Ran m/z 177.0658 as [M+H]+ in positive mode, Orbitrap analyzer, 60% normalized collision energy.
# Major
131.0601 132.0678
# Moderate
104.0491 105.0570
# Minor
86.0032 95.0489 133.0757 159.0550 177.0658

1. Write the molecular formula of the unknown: C9H8N2O2
2. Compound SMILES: O=C(O)Cc1ccc2nc[nH]c2c1
